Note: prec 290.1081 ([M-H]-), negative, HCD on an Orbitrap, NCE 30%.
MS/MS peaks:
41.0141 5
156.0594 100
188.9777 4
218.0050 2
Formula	C13H17N5OS
Smiles	CC(C)(C)c1nsc(NC(=O)NCc2cccnc2)n1
